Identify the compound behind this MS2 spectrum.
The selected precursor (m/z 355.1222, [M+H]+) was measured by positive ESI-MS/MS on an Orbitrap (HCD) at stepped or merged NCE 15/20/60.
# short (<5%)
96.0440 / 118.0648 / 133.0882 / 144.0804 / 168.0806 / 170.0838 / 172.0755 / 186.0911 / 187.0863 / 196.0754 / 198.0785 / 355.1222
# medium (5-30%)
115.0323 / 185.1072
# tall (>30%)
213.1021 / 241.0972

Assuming [M+H]+, what neutral mass results? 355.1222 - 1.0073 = 354.1149 Da.
Mass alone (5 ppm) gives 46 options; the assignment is C18H18N4O2S, error -0.3 ppm, RDBE 12.
Consistent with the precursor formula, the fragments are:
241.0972 C14H13N2O2+, loss of C4H6N2S
213.1021 C13H13N2O+, loss of C5H6N2OS
198.0785 C12H10N2O+, loss of C6H9N2OS
196.0754 C13H10NO+, loss of C5H9N3OS
187.0863 C11H11N2O+, loss of C7H8N2OS
185.1072 C12H13N2+, loss of C6H6N2O2S
115.0323 C4H7N2S+, loss of C14H12N2O2
Q: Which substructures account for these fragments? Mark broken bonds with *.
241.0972 *C(=O)C(C)n1nc(-c2ccc(C)cc2)ccc1=O
213.1021 *C(C)n1nc(-c2ccc(C)cc2)ccc1=O
187.0863 *n1nc(-c2ccc(C)cc2)ccc1=O
115.0323 *Nc1ncc(C)s1
Annotation: Cc1ccc(-c2ccc(=O)n(C(C)C(=O)Nc3ncc(C)s3)n2)cc1, C18H18N4O2S
